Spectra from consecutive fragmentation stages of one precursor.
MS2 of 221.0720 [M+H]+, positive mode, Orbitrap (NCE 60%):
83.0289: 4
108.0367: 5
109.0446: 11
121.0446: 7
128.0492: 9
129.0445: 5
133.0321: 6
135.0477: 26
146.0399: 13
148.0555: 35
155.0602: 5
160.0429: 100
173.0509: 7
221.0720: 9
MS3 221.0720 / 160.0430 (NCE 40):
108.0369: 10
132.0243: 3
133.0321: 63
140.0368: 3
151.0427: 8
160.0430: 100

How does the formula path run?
C11H10FN2O2+, minus C2H5O2 gives C9H5FN2+
- Give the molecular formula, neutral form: C11H9FN2O2
- Putative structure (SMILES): Cc1cc(F)ccc1-n1ccc(C(=O)O)n1
